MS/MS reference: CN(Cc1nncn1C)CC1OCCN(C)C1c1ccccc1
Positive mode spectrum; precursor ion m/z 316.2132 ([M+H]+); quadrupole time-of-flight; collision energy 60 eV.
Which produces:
- INTENSE [>30%]: 91.055 / 96.057 / 115.055 / 117.071 / 118.066 / 146.097
- MODERATE [5-30%]: 134.096
- FAINT [<5%]: 99.069 / 114.091 / 144.082 / 148.113 / 158.098
Ion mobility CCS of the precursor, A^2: 172.2
